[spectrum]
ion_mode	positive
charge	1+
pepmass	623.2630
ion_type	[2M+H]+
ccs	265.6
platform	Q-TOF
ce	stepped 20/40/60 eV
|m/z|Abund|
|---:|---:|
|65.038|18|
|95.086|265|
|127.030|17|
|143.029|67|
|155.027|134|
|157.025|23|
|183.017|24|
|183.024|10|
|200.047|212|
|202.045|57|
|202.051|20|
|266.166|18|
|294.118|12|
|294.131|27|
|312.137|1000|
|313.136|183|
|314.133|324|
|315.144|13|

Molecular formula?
C16H22ClNO3
2D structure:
Cc1c(Cl)cccc1OCC(=O)NC1CCC(CO)CC1
